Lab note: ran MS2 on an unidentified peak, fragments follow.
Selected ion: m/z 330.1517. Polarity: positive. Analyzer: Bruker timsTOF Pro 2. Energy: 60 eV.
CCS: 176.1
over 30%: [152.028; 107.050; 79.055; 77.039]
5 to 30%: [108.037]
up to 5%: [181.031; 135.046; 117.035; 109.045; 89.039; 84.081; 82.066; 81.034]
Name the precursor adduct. [M+H]+. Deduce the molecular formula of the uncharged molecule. C16H21F2NO4. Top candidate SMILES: CCOCC1CCN(Cc2ccc(CO)c3c2OC(F)(F)O3)C1. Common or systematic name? (7-{[3-(ethoxymethyl)pyrrolidin-1-yl]methyl}-2,2-difluoro-1,3-dioxaindan-4-yl)methanol.
